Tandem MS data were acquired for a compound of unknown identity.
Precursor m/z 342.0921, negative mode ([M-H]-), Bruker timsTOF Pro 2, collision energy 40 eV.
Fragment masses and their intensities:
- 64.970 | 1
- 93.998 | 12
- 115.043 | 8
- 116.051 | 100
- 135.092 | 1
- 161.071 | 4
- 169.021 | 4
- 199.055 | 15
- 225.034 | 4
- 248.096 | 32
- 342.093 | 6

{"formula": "C17H17N3O3S", "smiles": "CNS(=O)(=O)c1cc(NC(=O)c2ccc3[nH]ccc3c2)ccc1C", "name": "N-[4-methyl-3-(methylsulfamoyl)phenyl]-1H-indole-5-carboxamide"}
